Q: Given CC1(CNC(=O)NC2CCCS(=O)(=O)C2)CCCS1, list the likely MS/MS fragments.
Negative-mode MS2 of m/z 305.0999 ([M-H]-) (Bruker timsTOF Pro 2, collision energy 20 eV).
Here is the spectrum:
Intense [30-100%]: [148.0428 173.0740 305.1020]
Moderate [5-30%]: [78.9860 93.0021 130.0714 130.0736]
CCS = 174.6
